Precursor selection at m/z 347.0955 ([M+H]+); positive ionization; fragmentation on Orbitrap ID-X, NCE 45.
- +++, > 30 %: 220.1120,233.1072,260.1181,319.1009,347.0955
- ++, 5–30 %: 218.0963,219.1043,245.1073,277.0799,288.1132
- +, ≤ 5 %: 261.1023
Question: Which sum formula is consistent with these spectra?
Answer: C19H14N4OS
Question: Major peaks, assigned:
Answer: 319.1009 C18H15N4S+, 233.1072 C16H13N2+, 220.1120 C16H14N+
Question: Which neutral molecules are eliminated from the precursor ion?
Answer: CO (carbon monoxide) to 319.1009
Question: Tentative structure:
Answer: Cc1ccccc1-c1cc(C(=O)Nc2nncs2)c2ccccc2n1
